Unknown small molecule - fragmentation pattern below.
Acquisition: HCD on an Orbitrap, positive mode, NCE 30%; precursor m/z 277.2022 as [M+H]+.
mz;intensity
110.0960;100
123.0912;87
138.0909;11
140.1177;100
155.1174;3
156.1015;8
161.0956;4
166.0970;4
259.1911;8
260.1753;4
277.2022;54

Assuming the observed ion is [M+H]+, M is 277.2022 - 1.0073 = 276.1949 Da.
Candidate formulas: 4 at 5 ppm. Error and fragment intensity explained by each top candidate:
C15H24N4O -0.3 ppm, 98%
C15H32S2 +1.4 ppm, 0%
C12H25FN4O2 -4.5 ppm, 68%
C14H28O5 +4.5 ppm, 0%
Looks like C15H24N4O is the answer: fragments fit, -0.3 ppm, RDBE 6.
Top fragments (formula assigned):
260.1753 C15H22N3O+, loss of ammonia (H3N)
259.1911 C15H23N4+, loss of water (H2O)
166.0970 C8H12N3O+, loss of C7H13N
140.1177 C7H14N3+, loss of C8H11NO
138.0909 C8H12NO+, loss of C7H13N3
123.0912 C7H11N2+, loss of C8H14N2O
110.0960 C7H12N+, loss of C8H13N3O
Matched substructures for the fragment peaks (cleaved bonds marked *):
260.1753 *CCC1(C(=O)NCCc2cc(C)n(C)n2)CCCC1*
166.0970 *C(=O)NCCc1cc(C)n(C)n1
140.1177 *NCCc1cc(C)n(C)n1
138.0909 *C(=O)C12CCCC1NCC2
Result: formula C15H24N4O, SMILES Cc1cc(CCNC(=O)C23CCCC2NCC3)nn1C
